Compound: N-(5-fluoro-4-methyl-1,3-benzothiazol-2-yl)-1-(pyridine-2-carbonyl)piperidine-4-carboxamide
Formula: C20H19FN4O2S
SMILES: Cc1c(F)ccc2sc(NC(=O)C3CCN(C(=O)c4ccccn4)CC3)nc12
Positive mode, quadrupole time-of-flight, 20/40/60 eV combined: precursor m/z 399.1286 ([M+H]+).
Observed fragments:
{"masses": [78.035, 106.030, 135.056, 183.040, 189.103, 199.088, 217.098, 259.071, 276.097, 288.061, 399.129],
 "heights": [34, 29, 16, 47, 50, 2, 44, 2, 5, 17, 100],
 "annotation": ["", "", "", "C8H8FN2S+", "", "", "C12H13N2O2+", "C14H12FN2S+", "C14H15FN3S+", "C14H11FN3OS+", "C20H20FN4O2S+"]}
CCS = 187.3
